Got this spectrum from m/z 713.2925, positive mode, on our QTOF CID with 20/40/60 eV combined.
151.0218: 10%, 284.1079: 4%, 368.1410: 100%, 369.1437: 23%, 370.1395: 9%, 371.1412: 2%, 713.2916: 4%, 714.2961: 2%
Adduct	[2M+Na]+
Neutral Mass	345.1511
Formula	C18H23N3O2S
Fragments	284.1079 C15H19NNaOS+; 151.0218 C8H7OS+
Rdbe	9
Smiles	C1CCCC(NC(=O)c2cc3c(s2)CCC3)(c2noc(C)n2)CC1
